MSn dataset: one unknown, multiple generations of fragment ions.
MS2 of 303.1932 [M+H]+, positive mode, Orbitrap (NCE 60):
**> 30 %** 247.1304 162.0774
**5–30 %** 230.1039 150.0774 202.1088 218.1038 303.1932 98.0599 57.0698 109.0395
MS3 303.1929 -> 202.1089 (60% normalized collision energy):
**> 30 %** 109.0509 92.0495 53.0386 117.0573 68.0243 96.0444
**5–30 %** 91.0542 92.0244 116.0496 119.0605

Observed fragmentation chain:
C15H23N6O+ -(C5H11NO)-> C10H12N5+
Molecular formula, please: C15H22N6O
Any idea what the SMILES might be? Cc1cc(N2CCC(C(=O)NC(C)(C)C)C2)n2ncnc2n1
